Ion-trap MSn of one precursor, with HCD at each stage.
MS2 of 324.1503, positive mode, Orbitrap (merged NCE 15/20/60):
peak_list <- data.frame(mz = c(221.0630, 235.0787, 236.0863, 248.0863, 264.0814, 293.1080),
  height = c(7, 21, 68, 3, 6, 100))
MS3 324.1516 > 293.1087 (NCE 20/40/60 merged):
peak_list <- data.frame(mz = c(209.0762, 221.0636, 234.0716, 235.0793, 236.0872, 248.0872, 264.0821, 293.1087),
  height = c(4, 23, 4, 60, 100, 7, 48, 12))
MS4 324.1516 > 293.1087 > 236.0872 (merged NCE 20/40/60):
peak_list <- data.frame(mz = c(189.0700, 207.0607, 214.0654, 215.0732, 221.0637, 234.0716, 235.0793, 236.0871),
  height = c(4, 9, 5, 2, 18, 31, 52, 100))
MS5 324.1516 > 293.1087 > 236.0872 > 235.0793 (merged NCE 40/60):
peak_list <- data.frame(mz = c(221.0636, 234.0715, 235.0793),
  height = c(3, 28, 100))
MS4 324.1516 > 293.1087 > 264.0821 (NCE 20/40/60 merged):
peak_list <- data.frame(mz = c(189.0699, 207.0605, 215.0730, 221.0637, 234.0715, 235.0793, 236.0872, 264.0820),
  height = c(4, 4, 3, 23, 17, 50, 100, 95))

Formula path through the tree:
C19H19FN3O+ -(CH5N)-> C18H14FN2O+ -(C2H3NO)-> C16H11FN+ -(H)-> C16H10FN+
C19H19FN3O+ -(CH5N)-> C18H14FN2O+ -(CH3N)-> C17H11FNO+
Question: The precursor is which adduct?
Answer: [M+H]+
Question: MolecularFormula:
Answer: C19H18FN3O
Question: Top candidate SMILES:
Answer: CNCc1ccc(-c2[nH]c3cc(F)cc4c3c2CCNC4=O)cc1
Question: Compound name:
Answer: Rucaparib
